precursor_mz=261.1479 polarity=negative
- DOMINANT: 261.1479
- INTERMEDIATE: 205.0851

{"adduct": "[M-H]-", "neutral_mass": "262.1542", "candidate_formulas": "C9H19FN6O2 (-0.7 ppm), C10H23N4O2P (-2.6 ppm), C14H21F3O (+2.8 ppm), C11H23ClN4O (-3.3 ppm), C12H18N6O (+3.7 ppm)", "formula": "C12H18N6O", "fragments": "205.0851 C8H9N6O-", "smiles": "n1cncn1CC(=O)Nc1cc(C)nn1C(C)(C)C", "instrument": "Orbitrap ID-X", "collision_energy": "NCE 20"}
